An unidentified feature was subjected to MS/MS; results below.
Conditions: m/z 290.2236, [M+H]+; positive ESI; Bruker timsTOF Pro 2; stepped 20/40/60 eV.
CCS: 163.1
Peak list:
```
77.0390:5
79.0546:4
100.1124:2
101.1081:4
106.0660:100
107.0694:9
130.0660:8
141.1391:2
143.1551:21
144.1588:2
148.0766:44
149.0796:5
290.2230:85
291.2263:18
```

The [M+H]+ assignment implies a neutral mass of 290.2236 - 1.0073 = 289.2163 Da.
For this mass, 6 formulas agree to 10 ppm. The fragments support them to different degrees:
C14H28FN3O2 -0.8 ppm, 17%
C17H27N3O +3.2 ppm, 85%
C10H24FN9 +8.5 ppm, 15%
Of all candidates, C17H27N3O explains the product ions best (+3.2 ppm, RDBE 6).
Fragment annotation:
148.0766 C9H10NO+, loss of C8H18N2
143.1551 C8H19N2+, loss of C9H9NO
130.0660 C9H8N+, loss of C8H20N2O
106.0660 C7H8N+, loss of C10H20N2O
77.0390 C6H5+, loss of C11H23N3O; phenyl
Which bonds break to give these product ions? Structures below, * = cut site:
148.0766 *Cc1ccccc1NC(C)=O
143.1551 *N1CCCN(C(C)C)CC1
106.0660 *Cc1ccccc1N*
77.0390 *c1ccccc1*
Compound: N-(2-{[4-(propan-2-yl)-1,4-diazepan-1-yl]methyl}phenyl)acetamide. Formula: C17H27N3O. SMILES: C1CCN(Cc2ccccc2NC(C)=O)CCN1C(C)C.
